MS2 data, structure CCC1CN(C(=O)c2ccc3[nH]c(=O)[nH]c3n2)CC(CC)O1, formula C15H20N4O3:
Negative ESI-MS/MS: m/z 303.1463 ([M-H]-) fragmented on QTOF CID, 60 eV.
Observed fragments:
78.022 62, 89.015 299, 90.023 268, 91.031 78, 105.034 131, 107.026 186, 132.020 63 [C6H2N3O-], 133.029 1000, 134.036 700 [C6H4N3O-], 147.044 205, 159.030 26 [C7H3N4O-], 160.050 25, 189.042 37 [C8H5N4O2-]
